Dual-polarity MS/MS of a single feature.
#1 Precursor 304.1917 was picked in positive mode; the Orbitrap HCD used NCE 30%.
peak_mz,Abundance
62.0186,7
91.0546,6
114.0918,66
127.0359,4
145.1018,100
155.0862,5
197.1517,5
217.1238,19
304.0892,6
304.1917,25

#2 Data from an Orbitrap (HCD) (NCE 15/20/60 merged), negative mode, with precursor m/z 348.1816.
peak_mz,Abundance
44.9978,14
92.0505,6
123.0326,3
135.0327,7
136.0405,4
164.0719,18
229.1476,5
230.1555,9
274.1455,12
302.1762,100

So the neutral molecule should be 303.1844 from 304.1917 as [M+H]+, 303.1834 from 348.1816 as [M+HCOO]-.
Question: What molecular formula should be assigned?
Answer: C18H25NO3
Question: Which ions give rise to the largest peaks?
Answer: from the [M+HCOO]- precursor, 302.1762 C18H24NO3-; 274.1455 C16H20NO3-; 230.1555 C15H20NO-; 164.0719 C9H10NO2-; 44.9978 CHO2-
Question: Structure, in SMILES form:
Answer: CCOC(=O)c1ccc(NC(=O)CCC2CCCCC2)cc1
